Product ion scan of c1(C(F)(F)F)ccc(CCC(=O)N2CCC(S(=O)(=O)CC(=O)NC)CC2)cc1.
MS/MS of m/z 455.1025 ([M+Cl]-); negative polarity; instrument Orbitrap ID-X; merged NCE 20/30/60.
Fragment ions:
x=63.9622, i=31, annotation=O2S-
x=64.9700, i=5, annotation=HO2S-
x=72.0453, i=72, annotation=C3H6NO-
x=78.9858, i=56, annotation=CH3O2S-
x=93.9967, i=67, annotation=CH4NO2S-
x=136.0074, i=84, annotation=C3H6NO3S-
x=419.1265, i=100, annotation=C18H22F3N2O4S-
x=455.1033, i=34
